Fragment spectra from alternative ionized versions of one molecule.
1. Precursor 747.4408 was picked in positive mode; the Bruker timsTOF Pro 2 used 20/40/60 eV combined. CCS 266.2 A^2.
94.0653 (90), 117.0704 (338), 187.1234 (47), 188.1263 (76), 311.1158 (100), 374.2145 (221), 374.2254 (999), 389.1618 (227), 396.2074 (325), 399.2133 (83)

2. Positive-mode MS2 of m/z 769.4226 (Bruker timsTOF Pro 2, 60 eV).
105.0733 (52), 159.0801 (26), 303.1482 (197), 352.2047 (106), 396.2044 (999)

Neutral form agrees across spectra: 373.2168 from 747.4408 as [2M+H]+, 373.2167 from 769.4226 as [2M+Na]+.
1. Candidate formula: C24H27N3O
2. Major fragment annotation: from the [2M+Na]+ precursor, 396.2044 C24H27N3NaO+
3. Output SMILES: c1cc(C)ccc1CN(C(=O)NCc1cccn1C)C1CCc2ccccc21
